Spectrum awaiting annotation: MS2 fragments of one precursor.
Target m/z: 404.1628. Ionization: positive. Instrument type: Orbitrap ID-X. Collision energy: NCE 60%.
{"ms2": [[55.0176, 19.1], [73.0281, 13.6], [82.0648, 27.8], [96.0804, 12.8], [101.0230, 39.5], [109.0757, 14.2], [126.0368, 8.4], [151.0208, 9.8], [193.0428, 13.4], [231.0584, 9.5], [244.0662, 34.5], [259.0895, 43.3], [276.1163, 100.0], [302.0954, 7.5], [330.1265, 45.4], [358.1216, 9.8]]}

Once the [M+H]+ adduct is accounted for, M = 404.1628 - 1.0073 = 403.1555 Da.
64 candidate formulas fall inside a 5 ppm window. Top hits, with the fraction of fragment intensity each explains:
C14H26N7O3PS -0.1 ppm, 100%
C13H22FN9O3S +1.2 ppm, 100%
C12H21N9O7 -2.2 ppm, 98%
C12H24ClF2N7O4 +2.2 ppm, 98%
C20H25N3O4S -2.6 ppm, 100%
Candidates C20H25N3O4S and C14H26N7O3PS explain the spectrum equally; C20H25N3O4S is correct (-2.6 ppm, RDBE 10).
How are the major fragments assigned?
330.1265 C17H20N3O2S+, loss of C3H6O2 (methyl acetate or propionic acid)
276.1163 C14H18N3OS+, loss of C6H8O3
259.0895 C14H15N2OS+, loss of C6H11NO3
244.0662 C13H12N2OS+, loss of C7H14NO3
101.0230 C4H5O3+, loss of C16H21N3OS
So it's CCOC(=O)CCC(=O)N1CCC(c2nnc(-c3ccccc3OC)s2)CC1, which fits C20H25N3O4S.
